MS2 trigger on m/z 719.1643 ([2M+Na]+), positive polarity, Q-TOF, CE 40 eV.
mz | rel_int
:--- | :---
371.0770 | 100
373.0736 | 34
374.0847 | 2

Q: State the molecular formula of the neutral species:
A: C17H17ClN2O4
Q: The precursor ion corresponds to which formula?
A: C34H34Cl2N4NaO8+
Q: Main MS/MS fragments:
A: 371.0770 C17H17ClN2NaO4+
